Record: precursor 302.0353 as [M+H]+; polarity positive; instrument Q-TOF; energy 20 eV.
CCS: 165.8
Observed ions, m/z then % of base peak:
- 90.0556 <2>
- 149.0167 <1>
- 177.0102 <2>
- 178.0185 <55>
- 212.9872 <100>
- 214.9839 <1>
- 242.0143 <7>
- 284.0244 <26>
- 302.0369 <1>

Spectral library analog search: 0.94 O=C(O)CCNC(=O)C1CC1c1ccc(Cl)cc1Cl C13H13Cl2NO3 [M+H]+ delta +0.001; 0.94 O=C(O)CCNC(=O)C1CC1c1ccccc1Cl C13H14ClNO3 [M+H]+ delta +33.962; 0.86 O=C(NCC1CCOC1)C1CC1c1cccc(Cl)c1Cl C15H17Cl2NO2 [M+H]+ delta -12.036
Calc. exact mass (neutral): 301.0272
Candidate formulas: C7H10F3N5OS2 (+0.5 ppm), C13H13Cl2NO3 (+2.6 ppm), C6H7ClF3N7O2 (-7.2 ppm), C9H17ClNO4PS (-8.0 ppm); 60 CHNOPSFCl formulas within 10 ppm
Composition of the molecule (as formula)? C13H13Cl2NO3
Which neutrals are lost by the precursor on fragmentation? H2O (water) to 284.0244, C2H4O2 (acetic acid) to 242.0143
Give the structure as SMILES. Clc1c(Cl)cccc1C1CC1C(=O)NCCC(=O)O
